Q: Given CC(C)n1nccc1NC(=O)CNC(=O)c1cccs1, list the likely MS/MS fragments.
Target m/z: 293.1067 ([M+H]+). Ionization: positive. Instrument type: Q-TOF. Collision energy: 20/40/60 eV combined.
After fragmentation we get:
  82.995 → 4 (C4H3S+)
  84.056 → 59 (C3H6N3+)
  110.990 → 100 (C5H3OS+)
  126.103 → 9 (C6H12N3+)
  140.017 → 10 (C6H6NOS+)
  168.012 → 15 (C7H6NO2S+)
  251.060 → 2 (C10H11N4O2S+)
  293.107 → 12 (C13H17N4O2S+)
CCS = 165.9
